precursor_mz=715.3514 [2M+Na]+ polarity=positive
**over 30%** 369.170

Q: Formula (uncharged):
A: C18H23FN4O2
Q: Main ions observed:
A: 369.170 C18H23FN4NaO2+
Q: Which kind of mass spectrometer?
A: Bruker timsTOF Pro 2
Q: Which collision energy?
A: 20 eV
Q: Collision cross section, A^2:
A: 252.8
